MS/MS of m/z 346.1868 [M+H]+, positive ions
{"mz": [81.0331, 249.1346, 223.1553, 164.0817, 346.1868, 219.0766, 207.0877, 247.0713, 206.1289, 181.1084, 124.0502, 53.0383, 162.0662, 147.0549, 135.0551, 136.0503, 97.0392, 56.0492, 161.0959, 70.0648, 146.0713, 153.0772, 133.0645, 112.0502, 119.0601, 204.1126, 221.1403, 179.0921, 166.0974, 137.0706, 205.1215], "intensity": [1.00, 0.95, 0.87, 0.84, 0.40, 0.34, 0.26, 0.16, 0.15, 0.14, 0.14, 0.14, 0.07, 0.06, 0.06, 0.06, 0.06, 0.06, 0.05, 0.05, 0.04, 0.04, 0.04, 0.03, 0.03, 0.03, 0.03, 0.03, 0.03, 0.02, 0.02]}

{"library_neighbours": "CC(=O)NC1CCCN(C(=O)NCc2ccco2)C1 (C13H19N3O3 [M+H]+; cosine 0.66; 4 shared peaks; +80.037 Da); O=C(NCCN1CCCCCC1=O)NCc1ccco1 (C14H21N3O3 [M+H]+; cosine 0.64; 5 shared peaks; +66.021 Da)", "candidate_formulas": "C17H23N5O3 (-1.6 ppm), C16H27NO7 (+2.2 ppm), C11H28ClN5O5 (+4.7 ppm); 20 CHNOPSFCl formulas within 5 ppm", "formula": "C17H23N5O3", "fragments": "249.1346 C12H17N4O2+; 223.1553 C11H19N4O+; 81.0331 C5H5O+", "rdbe": "9", "smiles": "c1(N2CCC(NC(=O)NCc3ccco3)C2)nccnc1OCCC", "name": "1-[(FURAN-2-YL)METHYL]-3-[1-(3-PROPOXYPYRAZIN-2-YL)PYRROLIDIN-3-YL]UREA", "instrument": "Orbitrap ID-X", "collision_energy": "NCE 20/30/60 merged"}
